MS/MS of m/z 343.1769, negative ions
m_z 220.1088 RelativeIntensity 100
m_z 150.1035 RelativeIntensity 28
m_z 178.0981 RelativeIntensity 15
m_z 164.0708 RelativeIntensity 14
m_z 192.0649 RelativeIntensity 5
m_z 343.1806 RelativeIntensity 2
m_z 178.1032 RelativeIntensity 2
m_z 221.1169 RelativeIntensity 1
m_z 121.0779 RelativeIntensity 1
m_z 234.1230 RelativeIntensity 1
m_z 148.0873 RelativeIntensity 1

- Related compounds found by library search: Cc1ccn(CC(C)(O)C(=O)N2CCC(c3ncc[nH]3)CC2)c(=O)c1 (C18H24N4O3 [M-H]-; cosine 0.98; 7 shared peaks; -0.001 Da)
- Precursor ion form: [M-H]-
- Calc. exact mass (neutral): 344.1848
- Which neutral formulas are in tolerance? C18H32O2S2 (-0.6 ppm), C18H24N4O3 (-1.9 ppm), C17H32Cl2F2 (-2.1 ppm), C11H24N10OS (-3.9 ppm), C12H30Cl2N6O (-4.8 ppm); 46 CHNOPSFCl formulas within 10 ppm
- Write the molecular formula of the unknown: C18H24N4O3
- Fragment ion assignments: 220.1088 C11H14N3O2-; 192.0649 C10H10NO3-; 178.0981 C9H12N3O-; 164.0708 C9H10NO2-; 150.1035 C8H12N3-
- Ring/double-bond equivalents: 9
- Which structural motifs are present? amide; alcohol; pyridine; piperidine; imidazole
- Structure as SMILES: Cc1ccn(CC(C)(O)C(=O)N2CCC(c3c[nH]cn3)CC2)c(=O)c1
- Instrument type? Bruker timsTOF Pro 2
- Which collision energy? 20 eV
- CCS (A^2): 181.3
